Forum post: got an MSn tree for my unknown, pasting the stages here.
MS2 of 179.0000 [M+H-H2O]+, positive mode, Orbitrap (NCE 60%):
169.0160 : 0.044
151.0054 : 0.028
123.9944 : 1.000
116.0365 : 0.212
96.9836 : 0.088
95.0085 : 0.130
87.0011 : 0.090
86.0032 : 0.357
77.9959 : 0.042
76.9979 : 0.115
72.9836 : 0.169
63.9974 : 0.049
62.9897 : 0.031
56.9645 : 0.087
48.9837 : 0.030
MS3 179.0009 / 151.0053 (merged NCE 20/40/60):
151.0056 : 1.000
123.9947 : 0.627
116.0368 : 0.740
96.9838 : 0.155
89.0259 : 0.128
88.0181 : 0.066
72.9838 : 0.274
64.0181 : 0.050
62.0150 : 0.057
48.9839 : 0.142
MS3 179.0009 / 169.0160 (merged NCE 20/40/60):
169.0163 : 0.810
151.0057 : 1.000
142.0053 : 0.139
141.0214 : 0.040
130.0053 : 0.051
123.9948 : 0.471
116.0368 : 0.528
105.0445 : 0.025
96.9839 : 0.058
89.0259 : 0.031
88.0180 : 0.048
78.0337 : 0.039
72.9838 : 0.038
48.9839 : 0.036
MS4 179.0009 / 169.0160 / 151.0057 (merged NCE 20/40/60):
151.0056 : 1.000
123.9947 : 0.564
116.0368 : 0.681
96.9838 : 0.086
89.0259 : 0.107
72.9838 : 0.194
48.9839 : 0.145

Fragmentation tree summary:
C8H4ClN2O+, minus CO gives C7H4ClN2+
FORMULA	C8H5ClN2O2
SMILES	O=C(O)c1ncn2cc(Cl)ccc12
